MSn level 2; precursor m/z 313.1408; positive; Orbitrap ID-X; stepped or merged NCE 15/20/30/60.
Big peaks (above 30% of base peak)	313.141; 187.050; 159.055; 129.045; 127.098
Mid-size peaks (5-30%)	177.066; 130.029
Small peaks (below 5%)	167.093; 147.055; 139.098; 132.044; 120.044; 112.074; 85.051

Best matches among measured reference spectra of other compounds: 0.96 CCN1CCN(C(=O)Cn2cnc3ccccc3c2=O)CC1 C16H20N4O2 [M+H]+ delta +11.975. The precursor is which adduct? [M+H]+. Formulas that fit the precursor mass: C15H16N6O2 (+0.2 ppm), C12H25FN2O2S2 (-2.0 ppm), C10H16F4N6O (+4.3 ppm); 22 CHNOPSFCl formulas within 5 ppm. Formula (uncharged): C15H16N6O2. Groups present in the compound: amide; benzene ring; pyrimidine. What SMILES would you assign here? c1(NC(=O)Cn2cnc3ccccc3c2=O)n[nH]c(C(C)C)n1. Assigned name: N-(5-isopropyl-1H-1,2,4-triazol-3-yl)-2-(4-oxo-3(4H)-quinazolinyl)acetamide.
